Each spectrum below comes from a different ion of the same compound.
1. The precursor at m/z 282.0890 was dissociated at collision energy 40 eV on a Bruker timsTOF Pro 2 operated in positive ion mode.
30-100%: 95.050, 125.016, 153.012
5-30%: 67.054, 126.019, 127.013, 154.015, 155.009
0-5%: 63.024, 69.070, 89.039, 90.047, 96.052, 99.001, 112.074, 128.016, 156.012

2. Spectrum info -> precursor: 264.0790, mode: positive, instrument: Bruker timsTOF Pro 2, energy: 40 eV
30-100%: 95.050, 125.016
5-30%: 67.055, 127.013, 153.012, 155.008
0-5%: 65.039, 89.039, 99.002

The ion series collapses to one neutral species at 281.0817 from 282.0890 as [M+H]+; 281.0823 from 264.0790 as [M+H-H2O]+.
FORMULA	C14H16ClNO3
FRAGMENTS	from the [M+H]+ precursor, 153.012 C8H6ClO+, 125.016 C7H6Cl+, 95.050 C6H7O+, 89.039 C7H5+, 67.054 C5H7+
SMILES	O=C(NC1CCCC1C(=O)O)c1cc(C)cc(Cl)c1
